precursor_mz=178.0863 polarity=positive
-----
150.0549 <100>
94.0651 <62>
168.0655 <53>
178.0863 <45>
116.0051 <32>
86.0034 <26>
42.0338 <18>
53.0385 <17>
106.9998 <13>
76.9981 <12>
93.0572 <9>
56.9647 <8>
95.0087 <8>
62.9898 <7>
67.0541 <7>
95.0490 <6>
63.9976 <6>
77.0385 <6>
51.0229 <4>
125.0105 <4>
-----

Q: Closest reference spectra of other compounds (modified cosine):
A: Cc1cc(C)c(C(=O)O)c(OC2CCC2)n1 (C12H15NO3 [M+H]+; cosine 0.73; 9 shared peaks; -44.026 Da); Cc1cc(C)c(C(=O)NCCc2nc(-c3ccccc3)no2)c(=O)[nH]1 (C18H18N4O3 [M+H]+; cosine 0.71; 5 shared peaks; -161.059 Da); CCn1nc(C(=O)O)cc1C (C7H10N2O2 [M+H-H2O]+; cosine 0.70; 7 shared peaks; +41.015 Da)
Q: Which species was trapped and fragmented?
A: [M+H-H2O]+
Q: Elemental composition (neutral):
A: C10H13NO3
Q: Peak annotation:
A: 150.0549 C8H8NO2+; 94.0651 C6H8N+; 93.0572 C6H7N+
Q: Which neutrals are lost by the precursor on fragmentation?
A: C2H4 (ethylene) to 150.0549
Q: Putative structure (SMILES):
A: Cc1cc(C)c(C(=O)O)c(=O)n1CC
Q: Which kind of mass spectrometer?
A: Orbitrap ID-X, MSn scans merged into one pseudo-MS2
Q: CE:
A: NCE 20/30/40/60 merged
